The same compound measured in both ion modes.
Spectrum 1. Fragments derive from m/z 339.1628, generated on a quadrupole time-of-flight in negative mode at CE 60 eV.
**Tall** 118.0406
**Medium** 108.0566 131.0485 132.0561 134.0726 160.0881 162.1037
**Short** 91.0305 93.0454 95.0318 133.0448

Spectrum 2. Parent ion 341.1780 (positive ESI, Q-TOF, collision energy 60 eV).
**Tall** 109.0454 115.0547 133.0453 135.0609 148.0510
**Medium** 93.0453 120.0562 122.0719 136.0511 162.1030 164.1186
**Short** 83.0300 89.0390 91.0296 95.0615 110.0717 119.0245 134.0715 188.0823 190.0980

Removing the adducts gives 340.1701 from 339.1628 as [M-H]-, 340.1707 from 341.1780 as [M+H]+.
So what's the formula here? C19H21FN4O. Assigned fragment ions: from the [M+H]+ precursor, 148.0510 C7H6N3O+; 135.0609 C9H8F+; 133.0453 C9H6F+; 115.0547 C9H7+; 109.0454 C7H6F+. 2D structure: O=C(Nc1cccnc1N1CCCC1)NC1CCc2cc(F)ccc21.
